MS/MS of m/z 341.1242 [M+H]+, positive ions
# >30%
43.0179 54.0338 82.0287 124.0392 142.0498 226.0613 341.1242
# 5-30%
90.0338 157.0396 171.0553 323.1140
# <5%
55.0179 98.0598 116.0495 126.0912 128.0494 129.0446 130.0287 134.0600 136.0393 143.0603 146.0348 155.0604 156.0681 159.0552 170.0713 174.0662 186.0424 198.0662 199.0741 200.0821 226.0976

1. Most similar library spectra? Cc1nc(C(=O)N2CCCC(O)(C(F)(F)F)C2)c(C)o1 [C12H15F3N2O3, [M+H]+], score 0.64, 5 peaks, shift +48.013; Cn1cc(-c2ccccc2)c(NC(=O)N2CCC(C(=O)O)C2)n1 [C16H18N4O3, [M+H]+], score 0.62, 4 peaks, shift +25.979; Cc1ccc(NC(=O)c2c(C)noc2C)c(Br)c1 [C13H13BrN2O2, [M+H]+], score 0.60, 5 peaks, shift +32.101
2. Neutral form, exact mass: 340.1172
3. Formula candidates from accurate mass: C17H16N4O4 (-0.7 ppm), C12H25ClN4OS2 (+3.2 ppm), C9H21Cl2F3N6 (+3.6 ppm), C11H25N4O2PS2 (+3.7 ppm), C13H23F2N2O2PS (-4.9 ppm); 37 CHNOPSFCl formulas within 5 ppm
4. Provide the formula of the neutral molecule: C17H16N4O4
5. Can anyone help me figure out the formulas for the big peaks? 323.1140 C17H15N4O3+, 226.0613 C12H8N3O2+, 171.0553 C10H7N2O+, 157.0396 C9H5N2O+, 124.0392 C6H6NO2+, 90.0338 C6H4N+, 82.0287 C4H4NO+, 54.0338 C3H4N+
6. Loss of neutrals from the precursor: H2O (water) to 323.1140
7. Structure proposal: C(=O)(Nc1cccc(-n2ncc(C(=O)O)c2C)c1)c1c(C)noc1C
8. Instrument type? Orbitrap ID-X, MSn scans merged into one pseudo-MS2
9. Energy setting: merged NCE 20/30/40/45/60
